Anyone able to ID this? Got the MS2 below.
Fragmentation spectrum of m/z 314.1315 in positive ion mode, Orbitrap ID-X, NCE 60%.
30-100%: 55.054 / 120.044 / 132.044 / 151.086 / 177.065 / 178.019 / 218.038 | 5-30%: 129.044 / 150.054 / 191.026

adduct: [M+H]+
formula: C17H19N3OS
smiles: n1c(SCC#N)n(CC2CCCCC2)c(=O)c2ccccc12
